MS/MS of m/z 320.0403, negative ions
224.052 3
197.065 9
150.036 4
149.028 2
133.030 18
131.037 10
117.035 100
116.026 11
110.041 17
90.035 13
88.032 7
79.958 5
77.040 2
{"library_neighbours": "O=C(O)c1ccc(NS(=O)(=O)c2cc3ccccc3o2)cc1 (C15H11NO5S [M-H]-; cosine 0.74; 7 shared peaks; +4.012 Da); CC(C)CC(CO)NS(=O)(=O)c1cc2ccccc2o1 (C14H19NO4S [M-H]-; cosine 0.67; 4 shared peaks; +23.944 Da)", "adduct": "[M-H]-", "neutral_mass": "321.0471", "candidate_formulas": "C7H14ClF2N5O3S (+0.6 ppm), C10H15F4NO2S2 (-1.4 ppm), C15H12FNO4S (+1.5 ppm), C9H14F3NO6S (-5.7 ppm), C13H15ClF2NO2P (-6.6 ppm); 79 CHNOPSFCl formulas within 10 ppm", "formula": "C15H12FNO4S", "precursor_ion": "C15H11FNO4S-", "fragments": "117.035 C8H5O-; 116.026 C8H4O-; 110.041 C6H5FN-; 90.035 C6H4N-; 88.032 C7H4-; 79.958 O3S-", "rdbe": "10", "smiles": "O=S(=O)(Nc1c(F)cccc1CO)c1cc2ccccc2o1", "instrument": "Bruker timsTOF Pro 2", "collision_energy": "60 eV", "ccs": "167.2"}
